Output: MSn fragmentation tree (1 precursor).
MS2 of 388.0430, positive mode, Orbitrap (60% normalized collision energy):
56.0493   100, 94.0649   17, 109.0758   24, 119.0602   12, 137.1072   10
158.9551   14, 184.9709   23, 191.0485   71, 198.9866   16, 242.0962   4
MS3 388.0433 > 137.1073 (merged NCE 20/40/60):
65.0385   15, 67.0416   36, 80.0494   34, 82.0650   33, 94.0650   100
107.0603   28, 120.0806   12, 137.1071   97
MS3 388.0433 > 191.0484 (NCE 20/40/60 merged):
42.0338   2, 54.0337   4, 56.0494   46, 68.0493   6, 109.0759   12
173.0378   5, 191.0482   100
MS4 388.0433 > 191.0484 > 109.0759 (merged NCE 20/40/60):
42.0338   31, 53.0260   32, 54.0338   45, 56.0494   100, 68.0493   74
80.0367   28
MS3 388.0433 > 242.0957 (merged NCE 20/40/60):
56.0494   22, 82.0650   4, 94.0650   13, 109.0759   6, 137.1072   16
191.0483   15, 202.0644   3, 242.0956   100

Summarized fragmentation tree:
C13H19BrN5O2S+ -(C3H3BrN2)-> C10H16N3O2S+
Q: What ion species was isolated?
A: [M+H]+
Q: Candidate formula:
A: C13H18BrN5O2S
Q: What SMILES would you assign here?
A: CCn1cc(S(=O)(=O)N2CC(Cn3cc(Br)cn3)C2)nc1C
Q: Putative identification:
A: 4-({3-[(4-bromo-1H-pyrazol-1-yl)methyl]azetidin-1-yl}sulfonyl)-1-ethyl-2-methyl-1H-imidazole
